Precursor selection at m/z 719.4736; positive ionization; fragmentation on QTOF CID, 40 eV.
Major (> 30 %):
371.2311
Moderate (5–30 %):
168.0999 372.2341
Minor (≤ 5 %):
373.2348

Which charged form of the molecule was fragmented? [2M+Na]+. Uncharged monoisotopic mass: 348.2413. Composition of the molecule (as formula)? C20H32N2O3. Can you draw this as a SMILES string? CCC(C)(C)c1ccc(CNC(=O)N(C)CC2(O)CCOCC2)cc1. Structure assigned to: 1-[(4-hydroxyoxan-4-yl)methyl]-1-methyl-3-{[4-(2-methylbutan-2-yl)phenyl]methyl}urea.
